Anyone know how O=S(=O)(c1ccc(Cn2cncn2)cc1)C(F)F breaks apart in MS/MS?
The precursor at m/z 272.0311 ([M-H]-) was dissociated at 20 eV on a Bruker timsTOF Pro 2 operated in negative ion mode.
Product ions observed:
144.044 (int. 2)
147.059 (int. 4)
157.065 (int. 40) C9H7N3-
165.997 (int. 5)
167.005 (int. 12)
173.060 (int. 18)
221.028 (int. 86) C9H7N3O2S-
272.030 (int. 100) C10H8F2N3O2S-
CCS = 151.2
